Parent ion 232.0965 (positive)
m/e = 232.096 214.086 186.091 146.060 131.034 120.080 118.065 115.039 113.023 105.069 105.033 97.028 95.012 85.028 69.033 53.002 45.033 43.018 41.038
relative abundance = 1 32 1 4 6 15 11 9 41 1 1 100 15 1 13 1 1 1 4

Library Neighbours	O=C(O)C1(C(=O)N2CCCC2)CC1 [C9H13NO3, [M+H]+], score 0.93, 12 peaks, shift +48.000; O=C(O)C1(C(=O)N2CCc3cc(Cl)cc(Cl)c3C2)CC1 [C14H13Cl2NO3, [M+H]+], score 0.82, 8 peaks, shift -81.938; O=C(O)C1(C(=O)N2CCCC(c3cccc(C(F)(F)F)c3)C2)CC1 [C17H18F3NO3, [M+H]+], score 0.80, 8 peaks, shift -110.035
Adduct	[M+H]+
Formula	C13H13NO3
Neutral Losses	H2O (water) to 214.086
Smiles	O=C(O)C1(C(=O)N2Cc3ccccc3C2)CC1
Instrument	Orbitrap ID-X
Collision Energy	NCE 30
